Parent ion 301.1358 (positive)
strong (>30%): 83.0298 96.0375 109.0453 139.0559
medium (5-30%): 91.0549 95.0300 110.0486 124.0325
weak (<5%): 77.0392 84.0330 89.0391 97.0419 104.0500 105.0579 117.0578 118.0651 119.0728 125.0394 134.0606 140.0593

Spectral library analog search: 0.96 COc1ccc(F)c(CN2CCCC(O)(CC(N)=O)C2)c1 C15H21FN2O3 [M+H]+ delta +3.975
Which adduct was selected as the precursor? [M+H]+
Molecule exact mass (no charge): 300.1274
Elemental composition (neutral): C17H17FN2O2
What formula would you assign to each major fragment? 139.0559 C8H8FO+; 109.0453 C7H6F+; 83.0298 C5H4F+
Identify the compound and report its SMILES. COc1ccc(F)c(CNc2ccc3c(c2)C(=O)NCC3)c1
Instrument: Bruker timsTOF Pro 2
Which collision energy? 60 eV
CCS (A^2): 169.8
